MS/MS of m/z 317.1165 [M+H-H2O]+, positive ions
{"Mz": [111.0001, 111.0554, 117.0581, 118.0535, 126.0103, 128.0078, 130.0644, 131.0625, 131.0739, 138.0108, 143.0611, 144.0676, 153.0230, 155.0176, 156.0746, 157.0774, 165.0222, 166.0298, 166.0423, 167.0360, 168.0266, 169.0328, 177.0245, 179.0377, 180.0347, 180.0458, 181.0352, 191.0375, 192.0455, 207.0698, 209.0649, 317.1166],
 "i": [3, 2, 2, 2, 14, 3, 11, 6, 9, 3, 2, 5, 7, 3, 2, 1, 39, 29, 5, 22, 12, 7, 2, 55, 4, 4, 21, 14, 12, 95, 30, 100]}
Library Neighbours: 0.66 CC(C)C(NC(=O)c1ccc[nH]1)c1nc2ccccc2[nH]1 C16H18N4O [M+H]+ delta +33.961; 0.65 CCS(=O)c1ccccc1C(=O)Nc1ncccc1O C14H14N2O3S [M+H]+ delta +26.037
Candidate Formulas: C16H19ClN4O2 (+0.4 ppm), C8H21Cl2FN8O (-0.5 ppm), C14H15F5N4 (-5.7 ppm), C12H23N4O3PS (-9.2 ppm); 77 CHNOPSFCl formulas within 10 ppm
Formula: C16H19ClN4O2
Precursor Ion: C16H18ClN4O+
Smiles: CCCNc1ccc(Cl)cc1NC(=O)Cn1nc(C)ccc1=O
Instrument: Bruker timsTOF Pro 2
Collision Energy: stepped 20/40/60 eV
Ccs: 171.6
